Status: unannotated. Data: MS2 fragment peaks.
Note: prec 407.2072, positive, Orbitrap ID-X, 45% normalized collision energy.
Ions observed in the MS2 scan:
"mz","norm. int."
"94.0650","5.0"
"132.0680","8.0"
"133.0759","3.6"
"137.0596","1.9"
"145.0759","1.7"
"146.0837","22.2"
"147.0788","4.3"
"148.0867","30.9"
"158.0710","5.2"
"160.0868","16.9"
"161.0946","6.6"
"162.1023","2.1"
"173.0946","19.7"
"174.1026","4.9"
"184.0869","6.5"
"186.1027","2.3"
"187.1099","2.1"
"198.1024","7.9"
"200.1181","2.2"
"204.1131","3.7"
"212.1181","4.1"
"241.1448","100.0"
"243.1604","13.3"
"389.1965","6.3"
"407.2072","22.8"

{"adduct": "[M+H]+", "formula": "C23H26N4O3", "groups": "amide; methoxy; aniline nitrogen; benzene ring; pyrrolidine; imidazole", "smiles": "COc1ccccc1OCC(=O)N1CC2CN(c3nc4ccccc4n3C)CC2C1"}
